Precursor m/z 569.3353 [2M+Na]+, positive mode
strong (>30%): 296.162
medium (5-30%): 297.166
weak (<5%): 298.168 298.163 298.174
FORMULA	C17H23NO2
FRAGMENTS	296.162 C17H23NNaO2+
INSTRUMENT	Bruker timsTOF Pro 2
COLLISION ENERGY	20 eV
CCS	236.9
